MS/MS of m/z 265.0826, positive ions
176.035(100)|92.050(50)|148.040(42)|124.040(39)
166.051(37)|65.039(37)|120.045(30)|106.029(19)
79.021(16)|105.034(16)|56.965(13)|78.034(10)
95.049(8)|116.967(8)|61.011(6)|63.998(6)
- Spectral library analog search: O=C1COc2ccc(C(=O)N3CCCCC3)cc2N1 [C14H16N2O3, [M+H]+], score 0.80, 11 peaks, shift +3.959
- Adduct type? [M+H]+
- MolecularFormula: C12H12N2O5
- Ion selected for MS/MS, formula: C12H13N2O5+
- Proposed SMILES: O=C(O)CCNC(=O)c1ccc2c(c1)OCC(=O)N2
- MS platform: Orbitrap ID-X
- Collision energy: NCE 60
